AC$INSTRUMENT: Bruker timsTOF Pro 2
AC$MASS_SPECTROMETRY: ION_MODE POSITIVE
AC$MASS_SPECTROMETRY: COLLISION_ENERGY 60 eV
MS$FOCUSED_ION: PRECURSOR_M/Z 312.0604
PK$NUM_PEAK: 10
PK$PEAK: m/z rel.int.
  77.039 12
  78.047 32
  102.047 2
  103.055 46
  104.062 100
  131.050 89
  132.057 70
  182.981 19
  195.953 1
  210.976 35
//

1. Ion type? [M+H]+
2. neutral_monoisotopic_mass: 311.0521
3. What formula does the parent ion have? C14H19BrNO2+
4. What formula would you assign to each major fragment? 210.976 C9H8BrO+; 182.981 C8H8Br+; 132.057 C9H8O+; 131.050 C9H7O+; 104.062 C8H8+; 103.055 C8H7+; 78.047 C6H6+; 77.039 C6H5+
5. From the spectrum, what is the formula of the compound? C14H18BrNO2
6. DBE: 6
7. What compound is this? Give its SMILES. OC1CCCC1NCc1cc(Br)cc2c1OCC2
